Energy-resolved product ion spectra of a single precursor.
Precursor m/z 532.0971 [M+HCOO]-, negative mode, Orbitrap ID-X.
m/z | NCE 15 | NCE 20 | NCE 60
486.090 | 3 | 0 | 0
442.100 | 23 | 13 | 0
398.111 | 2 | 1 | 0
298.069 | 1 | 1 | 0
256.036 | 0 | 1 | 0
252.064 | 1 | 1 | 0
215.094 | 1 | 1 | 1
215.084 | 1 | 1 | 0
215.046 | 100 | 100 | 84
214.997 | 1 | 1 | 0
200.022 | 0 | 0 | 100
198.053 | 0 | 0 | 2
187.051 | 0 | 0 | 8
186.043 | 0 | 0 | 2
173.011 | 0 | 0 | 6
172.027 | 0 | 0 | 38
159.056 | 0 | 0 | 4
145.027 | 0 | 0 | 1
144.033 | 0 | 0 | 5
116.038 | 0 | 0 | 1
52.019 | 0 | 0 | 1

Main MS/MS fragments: 442.100 C22H15F3N3O4-
Give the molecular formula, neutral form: C23H16F3N3O6
Compound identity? Fulacimstat
Identify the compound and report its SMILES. Cn1c(=O)oc2cc(-n3cc(C(=O)O)c(=O)n(C4CCc5c4cccc5C(F)(F)F)c3=O)ccc21
